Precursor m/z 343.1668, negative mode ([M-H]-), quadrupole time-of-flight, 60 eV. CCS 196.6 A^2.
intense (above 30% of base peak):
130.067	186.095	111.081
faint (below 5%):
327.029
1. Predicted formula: C19H24N2O4
2. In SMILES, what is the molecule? CC(NC(=O)C1CCCC1)C(=O)N1CCc2c(cccc2C(=O)O)C1
